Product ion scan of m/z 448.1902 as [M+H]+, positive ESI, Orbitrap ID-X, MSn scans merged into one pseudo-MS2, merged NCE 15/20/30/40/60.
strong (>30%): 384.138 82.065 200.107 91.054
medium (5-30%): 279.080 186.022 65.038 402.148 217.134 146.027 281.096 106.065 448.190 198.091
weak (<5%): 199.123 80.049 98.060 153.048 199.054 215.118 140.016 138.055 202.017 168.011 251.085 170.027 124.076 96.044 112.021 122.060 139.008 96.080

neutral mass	447.1828
fragments	402.148 C20H24N3O4S+; 384.138 C20H22N3O3S+; 217.134 C13H17N2O+; 200.107 C13H14NO+; 186.022 C7H8NO3S+; 91.054 C7H7+; 82.065 C5H8N+; 65.038 C5H5+
diagnostic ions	91.054 = benzyl/tropylium
formula	C22H29N3O5S
rdbe	10
groups	ester; amide; sulfonamide; benzene ring; piperidine
name	ETHYL 4-{[4-(BENZYLCARBAMOYL)PIPERIDIN-1-YL]SULFONYL}-2,5-DIMETHYL-1H-PYRROLE-3-CARBOXYLATE
smiles	CCOC(=O)c1c(C)[nH]c(C)c1S(=O)(=O)N1CCC(C(=O)NCc2ccccc2)CC1
